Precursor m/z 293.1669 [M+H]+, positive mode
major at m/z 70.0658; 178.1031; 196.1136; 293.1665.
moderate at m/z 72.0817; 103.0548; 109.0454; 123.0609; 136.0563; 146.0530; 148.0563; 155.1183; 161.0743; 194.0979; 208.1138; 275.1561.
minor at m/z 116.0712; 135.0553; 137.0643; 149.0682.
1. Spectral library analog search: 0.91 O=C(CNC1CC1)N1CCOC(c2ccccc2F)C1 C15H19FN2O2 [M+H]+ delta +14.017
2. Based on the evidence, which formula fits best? C16H21FN2O2
3. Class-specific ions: 109.0454 = fluorobenzyl
4. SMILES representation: CC1CN(C(=O)CNC2CC2)CC(c2ccc(F)cc2)O1
5. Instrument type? Bruker timsTOF Pro 2
6. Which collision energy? 20/40/60 eV combined
7. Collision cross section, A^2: 176.4
